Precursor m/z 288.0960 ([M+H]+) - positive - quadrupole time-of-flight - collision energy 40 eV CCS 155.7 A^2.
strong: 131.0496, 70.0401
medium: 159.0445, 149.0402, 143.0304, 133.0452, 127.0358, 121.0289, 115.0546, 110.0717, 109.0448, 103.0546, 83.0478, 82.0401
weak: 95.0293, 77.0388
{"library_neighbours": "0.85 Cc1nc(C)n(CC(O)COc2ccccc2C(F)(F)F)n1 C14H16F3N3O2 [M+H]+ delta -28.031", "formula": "C12H12F3N3O2", "diagnostic_ions": "77.0388 = phenyl", "groups": "alcohol, benzene ring, trifluoromethyl", "smiles": "OC(COc1ccccc1C(F)(F)F)Cn1cnnc1"}
